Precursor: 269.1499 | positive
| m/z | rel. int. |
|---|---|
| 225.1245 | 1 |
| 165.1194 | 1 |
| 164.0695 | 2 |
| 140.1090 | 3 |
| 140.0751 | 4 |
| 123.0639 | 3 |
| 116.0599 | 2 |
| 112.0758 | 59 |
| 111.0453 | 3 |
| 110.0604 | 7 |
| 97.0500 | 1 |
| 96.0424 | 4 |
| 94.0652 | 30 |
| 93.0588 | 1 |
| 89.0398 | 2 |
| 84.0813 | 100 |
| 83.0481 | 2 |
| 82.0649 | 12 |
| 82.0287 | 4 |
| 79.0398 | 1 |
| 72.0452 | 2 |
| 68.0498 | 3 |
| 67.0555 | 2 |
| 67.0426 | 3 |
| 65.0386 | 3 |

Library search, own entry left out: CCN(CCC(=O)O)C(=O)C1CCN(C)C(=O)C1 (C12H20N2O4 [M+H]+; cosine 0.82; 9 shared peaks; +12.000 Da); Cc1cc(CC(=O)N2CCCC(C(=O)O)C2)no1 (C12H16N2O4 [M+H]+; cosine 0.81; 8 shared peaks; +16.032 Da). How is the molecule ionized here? [M+H]+. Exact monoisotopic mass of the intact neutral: 268.1423. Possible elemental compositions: C13H26ClFS (-0.6 ppm), C13H20N2O4 (+1.2 ppm), C10H21FN2O5 (-3.1 ppm), C11H25O5P (-5.0 ppm); 16 CHNOPSFCl formulas within 10 ppm. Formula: C13H20N2O4. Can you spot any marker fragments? 84.0813 = tetrahydropyridinium (piperidine type). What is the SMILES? CN1CCC(C(=O)N2CCCC(C(=O)O)C2)CC1=O. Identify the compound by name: 1-(1-methyl-2-oxopiperidine-4-carbonyl)piperidine-3-carboxylic acid. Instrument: Bruker timsTOF Pro 2. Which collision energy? 60 eV. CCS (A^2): 156.9.
